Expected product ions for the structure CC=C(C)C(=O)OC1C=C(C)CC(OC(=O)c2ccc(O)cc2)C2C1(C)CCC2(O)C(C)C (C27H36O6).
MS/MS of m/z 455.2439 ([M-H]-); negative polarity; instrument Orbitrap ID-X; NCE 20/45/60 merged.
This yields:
| mass | Rel. Int. % |
| ---: | ---: |
| 92.0266 | 33 |
| 93.0344 | 83 |
| 95.0137 | 6 |
| 99.0451 | 67 |
| 108.0215 | 6 |
| 136.0166 | 55 |
| 137.0244 | 100 |
| 199.1490 | 2 |
| 217.1592 | 10 |
| 355.1894 | 40 |
| 455.2425 | 83 |
